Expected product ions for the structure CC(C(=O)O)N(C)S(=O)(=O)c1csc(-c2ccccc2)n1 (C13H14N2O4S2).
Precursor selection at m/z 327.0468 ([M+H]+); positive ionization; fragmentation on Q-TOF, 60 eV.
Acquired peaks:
104.050:100 134.019:44 161.030:16 160.022:12 162.037:11 121.011:9 77.039:9 117.057:2
CCS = 169.9
